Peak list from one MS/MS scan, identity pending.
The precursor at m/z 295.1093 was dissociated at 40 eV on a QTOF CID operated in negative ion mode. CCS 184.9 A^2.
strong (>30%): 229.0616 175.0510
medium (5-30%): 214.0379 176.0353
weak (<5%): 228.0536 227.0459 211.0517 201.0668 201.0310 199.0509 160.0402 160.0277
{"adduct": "[M-H]-", "neutral_mass": "296.1161", "precursor_ion": "C17H15N2O3-", "fragments": "229.0616 C12H9N2O3-; 214.0379 C11H6N2O3-; 199.0509 C11H7N2O2-; 176.0353 C9H6NO3-; 175.0510 C9H7N2O2-; 160.0277 C8H4N2O2-", "formula": "C17H16N2O3", "rdbe": "11", "groups": "amide; imide; benzene ring", "smiles": "CN1C(=O)c2ccc(NC(=O)C3CC4C=CC3C4)cc2C1=O"}
